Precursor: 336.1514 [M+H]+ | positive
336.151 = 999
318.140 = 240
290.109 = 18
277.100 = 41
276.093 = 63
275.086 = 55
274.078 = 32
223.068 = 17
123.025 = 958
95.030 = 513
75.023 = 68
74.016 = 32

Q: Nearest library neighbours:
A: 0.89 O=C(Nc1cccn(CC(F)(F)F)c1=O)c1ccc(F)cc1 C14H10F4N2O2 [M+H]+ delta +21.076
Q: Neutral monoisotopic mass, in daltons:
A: 335.1434
Q: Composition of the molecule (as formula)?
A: C20H18FN3O
Q: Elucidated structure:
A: O=C(Nc1ccccc1-c1ncc2n1CCCC2)c1ccc(F)cc1
Q: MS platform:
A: Bruker timsTOF Pro 2
Q: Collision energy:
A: stepped 20/40/60 eV
Q: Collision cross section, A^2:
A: 179.9
